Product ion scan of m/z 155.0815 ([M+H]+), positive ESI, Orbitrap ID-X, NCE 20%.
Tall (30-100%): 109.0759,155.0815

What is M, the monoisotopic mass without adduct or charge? 154.0742. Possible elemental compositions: C7H10N2O2 (0.0 ppm). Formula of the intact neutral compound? C7H10N2O2. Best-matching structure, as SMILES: Cc1c(CC(=O)O)cnn1C.
